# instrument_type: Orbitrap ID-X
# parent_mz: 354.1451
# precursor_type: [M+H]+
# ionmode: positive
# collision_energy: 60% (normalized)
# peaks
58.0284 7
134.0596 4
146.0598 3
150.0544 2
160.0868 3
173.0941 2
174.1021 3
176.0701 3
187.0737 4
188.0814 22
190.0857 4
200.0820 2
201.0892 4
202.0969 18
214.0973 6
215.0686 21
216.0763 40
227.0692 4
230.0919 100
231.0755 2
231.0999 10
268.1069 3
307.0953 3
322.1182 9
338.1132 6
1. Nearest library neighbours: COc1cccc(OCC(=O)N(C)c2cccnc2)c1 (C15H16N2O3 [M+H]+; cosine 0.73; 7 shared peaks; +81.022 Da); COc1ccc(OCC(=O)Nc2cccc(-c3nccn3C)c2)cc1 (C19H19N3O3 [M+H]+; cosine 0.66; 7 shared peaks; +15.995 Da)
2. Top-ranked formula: C19H19N3O4
3. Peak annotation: 230.0919 C12H12N3O2+; 216.0763 C11H10N3O2+; 188.0814 C10H10N3O+
4. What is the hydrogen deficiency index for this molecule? 12
5. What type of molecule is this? Organoheterocyclic compounds > Diazines > Pyrimidines and pyrimidine derivatives
6. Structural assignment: COc1cccc(Oc2c(C)nc(N)nc2-c2ccc(OC)cc2O)c1
